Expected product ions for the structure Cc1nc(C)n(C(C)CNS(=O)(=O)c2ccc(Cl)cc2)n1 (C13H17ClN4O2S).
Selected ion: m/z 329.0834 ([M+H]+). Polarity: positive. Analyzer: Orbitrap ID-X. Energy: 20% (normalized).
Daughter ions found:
Dominant [over 30%]: 98.0710 / 329.0834. Intermediate [5 to 30%]: 174.9616 / 232.0195.
